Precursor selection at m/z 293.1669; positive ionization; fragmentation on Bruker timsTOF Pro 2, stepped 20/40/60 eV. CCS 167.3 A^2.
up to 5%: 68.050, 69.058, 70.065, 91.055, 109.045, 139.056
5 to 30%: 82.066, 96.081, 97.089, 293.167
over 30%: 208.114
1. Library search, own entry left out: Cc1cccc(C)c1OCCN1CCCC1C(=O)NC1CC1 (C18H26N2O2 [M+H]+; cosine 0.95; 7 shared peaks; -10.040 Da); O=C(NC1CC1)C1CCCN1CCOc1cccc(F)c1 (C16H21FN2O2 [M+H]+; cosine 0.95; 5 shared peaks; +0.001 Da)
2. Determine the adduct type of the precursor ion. [M+H]+
3. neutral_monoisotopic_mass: 292.1587
4. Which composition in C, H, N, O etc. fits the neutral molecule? C16H21FN2O2
5. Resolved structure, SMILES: O=C(NC1CC1)C1CCCN1CCOc1ccccc1F
